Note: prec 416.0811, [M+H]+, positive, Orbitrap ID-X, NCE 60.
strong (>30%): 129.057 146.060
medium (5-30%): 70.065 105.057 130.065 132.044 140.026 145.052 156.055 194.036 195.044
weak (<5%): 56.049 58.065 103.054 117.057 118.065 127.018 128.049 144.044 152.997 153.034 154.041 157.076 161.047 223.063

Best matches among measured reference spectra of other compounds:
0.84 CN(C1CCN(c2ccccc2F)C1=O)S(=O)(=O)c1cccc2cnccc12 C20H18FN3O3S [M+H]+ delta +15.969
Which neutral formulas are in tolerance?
C11H17F4NO11 (+0.1 ppm), C12H13F4N5O7 (-3.1 ppm), C14H24ClFN3O2PS2 (+4.4 ppm), C26H10FN3O2 (-4.5 ppm), C20H18ClN3O3S (-4.6 ppm); 111 CHNOPSFCl formulas within 5 ppm
Chemical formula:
C20H18ClN3O3S
Formula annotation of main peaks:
146.060 C9H8NO+; 130.065 C9H8N+; 129.057 C9H7N+
Diagnostic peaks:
70.065 = pyrrolinium (proline/pyrrolidine immonium)
Name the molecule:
N-[1-(2-chlorophenyl)-2-oxopyrrolidin-3-yl]-N-methylisoquinoline-5-sulfonamide
Write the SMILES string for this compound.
CN(C1CCN(c2ccccc2Cl)C1=O)S(=O)(=O)c1cccc2cnccc12
